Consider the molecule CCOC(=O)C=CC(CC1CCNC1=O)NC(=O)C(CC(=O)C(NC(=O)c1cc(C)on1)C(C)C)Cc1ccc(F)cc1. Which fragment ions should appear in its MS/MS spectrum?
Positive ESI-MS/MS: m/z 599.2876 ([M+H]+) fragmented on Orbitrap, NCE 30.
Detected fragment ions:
109.0448=0.11;121.0648=0.10;127.0503=0.18;135.0442=0.05;135.0607=0.04;153.1024=0.09;
154.0861=0.06;163.0868=0.06;164.0707=0.39;181.0973=1.00;182.0815=0.07;201.1074=0.08;
209.1288=0.50;210.1127=0.66;219.1182=0.47;227.1395=0.60;247.1128=0.06;327.1498=0.05;
345.1612=0.36;373.1564=0.08
